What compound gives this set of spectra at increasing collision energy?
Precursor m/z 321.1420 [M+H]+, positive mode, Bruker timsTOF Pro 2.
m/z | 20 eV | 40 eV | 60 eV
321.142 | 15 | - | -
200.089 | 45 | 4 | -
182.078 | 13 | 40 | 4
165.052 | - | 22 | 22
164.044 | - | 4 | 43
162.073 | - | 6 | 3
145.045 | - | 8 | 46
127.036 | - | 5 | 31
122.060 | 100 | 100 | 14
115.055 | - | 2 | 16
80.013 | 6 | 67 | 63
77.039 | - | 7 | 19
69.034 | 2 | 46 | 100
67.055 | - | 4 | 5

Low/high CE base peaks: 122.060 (C7H8NO+) / 69.034 (C4H5O+).
MS2 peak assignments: 200.089 C10H12F2NO+; 182.078 C10H10F2N+; 165.052 C10H7F2+; 164.044 C10H6F2+; 127.036 C7H5F2+; 122.060 C7H8NO+; 80.013 C4H2NO+; 77.039 C6H5+. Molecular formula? C17H18F2N2O2. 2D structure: c1(F)ccc(F)c(C2CC(O)CN2Cc2cnoc2C2CC2)c1.
